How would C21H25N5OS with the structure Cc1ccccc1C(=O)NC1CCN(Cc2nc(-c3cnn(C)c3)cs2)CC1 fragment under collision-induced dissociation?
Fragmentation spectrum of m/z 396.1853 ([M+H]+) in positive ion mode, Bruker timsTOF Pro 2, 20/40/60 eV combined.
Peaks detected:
91.055 [0.26](C7H7+) 119.050 [1.00](C8H7O+) 138.025 [0.16](C6H6N2S+) 178.044 [0.18](C8H8N3S+) 188.108 [0.09](C12H14NO+) 231.150 [0.22](C14H19N2O+) 261.117 [0.03](C13H17N4S+) 396.186 [0.56](C21H26N5OS+)
CCS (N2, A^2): 198.4
